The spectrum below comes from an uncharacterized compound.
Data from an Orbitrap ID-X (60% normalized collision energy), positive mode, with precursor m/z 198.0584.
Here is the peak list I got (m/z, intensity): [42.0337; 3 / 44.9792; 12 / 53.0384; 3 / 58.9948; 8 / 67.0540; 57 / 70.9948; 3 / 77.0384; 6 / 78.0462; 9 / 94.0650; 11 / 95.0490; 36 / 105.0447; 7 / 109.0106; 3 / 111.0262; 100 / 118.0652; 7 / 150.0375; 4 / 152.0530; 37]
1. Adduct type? [M+H]+
2. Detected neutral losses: CH2O2 (formic acid (or H2O + CO)) to 152.0530
3. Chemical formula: C9H11NO2S
4. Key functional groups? carboxylic acid, thiazole
5. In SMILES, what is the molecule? Cc1nc2c(s1)CCCC2C(=O)O
